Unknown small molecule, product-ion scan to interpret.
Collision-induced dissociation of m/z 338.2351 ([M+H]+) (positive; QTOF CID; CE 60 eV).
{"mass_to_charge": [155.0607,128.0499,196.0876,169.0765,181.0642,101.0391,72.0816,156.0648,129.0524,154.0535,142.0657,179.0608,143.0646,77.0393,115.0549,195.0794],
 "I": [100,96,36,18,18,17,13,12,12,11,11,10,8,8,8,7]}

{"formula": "C20H27N5", "smiles": "CCN(C)CC1CCN(Cc2c(C#N)c(C)nn2-c2ccccc2)C1"}
